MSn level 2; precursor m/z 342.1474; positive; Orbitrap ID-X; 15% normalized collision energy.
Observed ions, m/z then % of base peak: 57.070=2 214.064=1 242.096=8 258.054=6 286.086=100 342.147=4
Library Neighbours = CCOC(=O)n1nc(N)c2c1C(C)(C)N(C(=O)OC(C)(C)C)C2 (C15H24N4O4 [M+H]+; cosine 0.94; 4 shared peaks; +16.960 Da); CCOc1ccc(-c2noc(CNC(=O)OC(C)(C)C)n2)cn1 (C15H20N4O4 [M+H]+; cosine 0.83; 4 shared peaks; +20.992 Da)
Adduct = [M+H]+
Candidate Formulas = C18H19F4NO (-0.5 ppm), C13H25FNO6P (-0.7 ppm), C13H25F2N3OS2 (-1.7 ppm), C18H20ClN5 (-1.8 ppm), C15H23N3O4S (-2.4 ppm); 27 CHNOPSFCl formulas within 5 ppm
Formula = C15H23N3O4S
Fragments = 286.086 C11H16N3O4S+, 258.054 C9H12N3O4S+, 242.096 C10H16N3O2S+
Neutral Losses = C4H8 (butene) to 286.086; C5H8O2 (a Boc group, as isobutene + CO2) to 242.096
Smiles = CCOC(=O)c1csc(N2CCN(C(=O)OC(C)(C)C)CC2)n1
